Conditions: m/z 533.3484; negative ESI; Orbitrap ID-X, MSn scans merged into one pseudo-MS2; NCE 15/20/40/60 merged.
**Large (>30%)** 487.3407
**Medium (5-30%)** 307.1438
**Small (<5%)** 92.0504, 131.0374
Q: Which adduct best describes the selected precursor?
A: [M+HCOO]-
Q: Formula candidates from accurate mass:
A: C30H48O5 (0.0 ppm), C23H48N6O3S (-1.4 ppm), C27H49FO6 (-2.3 ppm), C28H53FOS2 (-4.1 ppm); 22 CHNOPSFCl formulas within 5 ppm
Q: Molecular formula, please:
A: C30H48O5
Q: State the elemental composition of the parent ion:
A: C31H49O7-
Q: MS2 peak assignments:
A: 487.3407 C30H47O5-
Q: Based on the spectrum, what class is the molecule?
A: Prenol lipids / Triterpenoids
Q: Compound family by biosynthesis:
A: Terpenoids / Triterpenoids / Ursane and Taraxastane triterpenoids
Q: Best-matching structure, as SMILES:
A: CC1CCC2(C(=O)O)CCC3(C)C(=CCC4C5(C)CC(O)C(O)C(C)(CO)C5CCC43C)C2C1C
Q: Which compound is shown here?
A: Asiatic acid
Q: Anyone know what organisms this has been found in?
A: Centella asiatica, Shorea robusta, among others
